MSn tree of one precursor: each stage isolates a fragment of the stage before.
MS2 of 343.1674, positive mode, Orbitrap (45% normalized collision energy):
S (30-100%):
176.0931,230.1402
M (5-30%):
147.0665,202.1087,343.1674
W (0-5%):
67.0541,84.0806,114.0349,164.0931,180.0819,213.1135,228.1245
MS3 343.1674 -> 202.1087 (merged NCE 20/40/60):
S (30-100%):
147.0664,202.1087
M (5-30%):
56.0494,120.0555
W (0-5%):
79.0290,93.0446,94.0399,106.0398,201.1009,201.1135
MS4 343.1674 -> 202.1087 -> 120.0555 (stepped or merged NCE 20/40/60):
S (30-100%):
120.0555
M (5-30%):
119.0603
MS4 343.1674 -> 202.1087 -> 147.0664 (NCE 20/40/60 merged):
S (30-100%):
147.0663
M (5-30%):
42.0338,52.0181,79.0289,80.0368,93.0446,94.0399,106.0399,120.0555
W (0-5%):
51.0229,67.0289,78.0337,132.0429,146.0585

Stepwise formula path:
C17H20FN6O+ -(C7H8FNO)-> C10H12N5+ -(C3H5N)-> C7H7N4+
1. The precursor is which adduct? [M+H]+
2. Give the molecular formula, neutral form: C17H19FN6O
3. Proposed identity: 2-[(1-{1,6-dimethyl-1H-pyrazolo[3,4-d]pyrimidin-4-yl}pyrrolidin-3-yl)methoxy]-5-fluoropyridine
4. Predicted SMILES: Cc1nc(N2CCC(COc3ccc(F)cn3)C2)c2cnn(C)c2n1
